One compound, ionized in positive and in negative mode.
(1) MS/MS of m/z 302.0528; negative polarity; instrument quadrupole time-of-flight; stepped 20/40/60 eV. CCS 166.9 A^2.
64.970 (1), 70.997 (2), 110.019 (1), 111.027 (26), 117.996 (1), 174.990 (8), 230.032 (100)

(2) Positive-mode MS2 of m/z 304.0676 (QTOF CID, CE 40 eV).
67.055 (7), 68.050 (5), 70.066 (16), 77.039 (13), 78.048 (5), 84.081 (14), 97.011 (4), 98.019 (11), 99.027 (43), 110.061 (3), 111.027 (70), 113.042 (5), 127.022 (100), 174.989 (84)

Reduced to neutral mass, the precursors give 303.0601 from 302.0528 as [M-H]-; 303.0603 from 304.0676 as [M+H]+.
Formula: C12H17NO4S2
Fragments: from the [M-H]- precursor, 230.032 C9H12NO2S2-, 174.990 C6H7O2S2-, 111.027 C6H7S-
Smiles: C(CN(C1CC1)S(=O)(=O)c1sc(C)cc1C)C(=O)O
Name: 3-(N-cyclopropyl-3,5-dimethylthiophene-2-sulfonamido)propanoic acid
